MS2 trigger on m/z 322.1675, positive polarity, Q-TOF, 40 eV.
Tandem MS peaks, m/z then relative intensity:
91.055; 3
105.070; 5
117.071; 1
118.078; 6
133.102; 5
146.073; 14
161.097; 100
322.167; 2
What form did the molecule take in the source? [M+H]+. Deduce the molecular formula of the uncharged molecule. C18H19N5O. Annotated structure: CC(C)(C)c1ccc(C(=O)Nc2cnn(-c3ncccn3)c2)cc1.
